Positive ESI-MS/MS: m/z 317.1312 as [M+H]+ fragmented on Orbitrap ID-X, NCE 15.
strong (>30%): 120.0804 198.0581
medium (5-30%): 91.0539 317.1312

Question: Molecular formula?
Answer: C17H20N2O2S
Question: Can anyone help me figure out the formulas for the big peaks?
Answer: 198.0581 C9H12NO2S+; 120.0804 C8H10N+; 91.0539 C7H7+
Question: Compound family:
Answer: Organoheterocyclic compounds / Thienopyridines
Question: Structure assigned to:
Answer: Tinoridine
Question: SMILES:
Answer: CCOC(=O)c1c(N)sc2c1CCN(Cc1ccccc1)C2
